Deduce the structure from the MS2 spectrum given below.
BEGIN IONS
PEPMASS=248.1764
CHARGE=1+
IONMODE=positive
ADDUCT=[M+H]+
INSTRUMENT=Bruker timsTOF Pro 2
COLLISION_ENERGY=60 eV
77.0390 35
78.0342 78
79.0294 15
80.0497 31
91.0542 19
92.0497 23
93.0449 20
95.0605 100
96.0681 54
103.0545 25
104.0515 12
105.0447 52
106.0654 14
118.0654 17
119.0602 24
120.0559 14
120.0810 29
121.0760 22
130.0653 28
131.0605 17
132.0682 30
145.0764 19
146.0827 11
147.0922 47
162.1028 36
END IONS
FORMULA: C14H21N3O
GROUPS: amide; aniline nitrogen; pyridine; pyrrolidine
SMILES: CCC(C)C(=O)Nc1ccc(N2CCCC2)cn1
